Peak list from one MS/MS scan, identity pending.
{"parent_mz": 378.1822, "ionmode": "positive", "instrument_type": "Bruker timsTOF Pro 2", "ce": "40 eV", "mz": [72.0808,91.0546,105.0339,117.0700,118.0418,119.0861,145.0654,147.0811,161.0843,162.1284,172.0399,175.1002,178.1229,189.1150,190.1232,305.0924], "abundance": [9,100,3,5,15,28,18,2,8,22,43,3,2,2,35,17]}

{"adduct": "[M+H]+", "formula": "C22H23N3O3", "name": "N-{[4-(diethylcarbamoyl)phenyl]methyl}-4-(1,3-oxazol-5-yl)benzamide", "smiles": "CCN(CC)C(=O)c1ccc(CNC(=O)c2ccc(-c3cnco3)cc2)cc1"}
